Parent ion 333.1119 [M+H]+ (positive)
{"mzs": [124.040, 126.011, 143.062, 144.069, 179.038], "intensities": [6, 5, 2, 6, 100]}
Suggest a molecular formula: C16H17ClN4O2. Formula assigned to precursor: C16H18ClN4O2+. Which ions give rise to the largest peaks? 179.038 C9H8ClN2+; 144.069 C9H8N2+; 124.040 C6H6NO2+. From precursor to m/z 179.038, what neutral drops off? C7H10N2O2. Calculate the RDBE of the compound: 10. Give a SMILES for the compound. Cc1nc(C(=O)N(C)C(C)c2nc3cc(Cl)ccc3[nH]2)c(C)o1. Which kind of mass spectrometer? Bruker timsTOF Pro 2. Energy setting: 40 eV. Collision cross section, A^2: 181.2.
